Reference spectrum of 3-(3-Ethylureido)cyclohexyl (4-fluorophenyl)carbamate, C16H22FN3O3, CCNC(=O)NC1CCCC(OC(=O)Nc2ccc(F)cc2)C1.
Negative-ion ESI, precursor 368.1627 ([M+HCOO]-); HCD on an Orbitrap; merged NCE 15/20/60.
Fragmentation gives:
mass 44.998; RelativeIntensity 5 / mass 57.034; RelativeIntensity 3 / mass 87.056; RelativeIntensity 3 / mass 112.076; RelativeIntensity 7 / mass 114.092; RelativeIntensity 61 / mass 158.081; RelativeIntensity 2 / mass 185.129; RelativeIntensity 100 / mass 322.156; RelativeIntensity 27
